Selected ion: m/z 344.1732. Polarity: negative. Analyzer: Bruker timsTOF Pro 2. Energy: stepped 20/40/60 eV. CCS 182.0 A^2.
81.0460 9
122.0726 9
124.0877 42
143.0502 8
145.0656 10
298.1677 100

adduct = [M+HCOO]-
formula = C16H21N5O
fragments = 298.1677 C16H20N5O-, 145.0656 C10H9O-, 143.0502 C10H7O-, 124.0877 C6H10N3-, 122.0726 C6H8N3-, 81.0460 C4H5N2-
groups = amide; secondary amine; benzene ring; pyrrolidine
smiles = Cc1ccccc1CCC(=O)NC1CNCC1n1ccnn1
